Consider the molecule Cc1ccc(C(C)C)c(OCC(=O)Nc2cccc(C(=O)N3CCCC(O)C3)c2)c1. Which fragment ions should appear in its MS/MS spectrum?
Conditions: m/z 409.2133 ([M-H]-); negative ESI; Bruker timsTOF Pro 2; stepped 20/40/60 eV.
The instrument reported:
INTENSE, 30-100%: 409.2128 [C24H29N2O4-] 351.2072 [C22H27N2O2-] 149.0969 [C10H13O-]
MODERATE, 5-30%: 220.0967
Ion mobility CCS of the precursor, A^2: 230.2
